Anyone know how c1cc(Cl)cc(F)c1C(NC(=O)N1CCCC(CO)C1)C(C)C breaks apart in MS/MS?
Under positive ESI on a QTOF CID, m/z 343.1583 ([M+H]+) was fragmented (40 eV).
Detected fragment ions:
30-100%: 98.0968 116.1074 143.0063. 5-30%: 157.0215. 0-5%: 70.0654 81.0701 88.0397 142.0863 185.0532.
CCS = 180.0
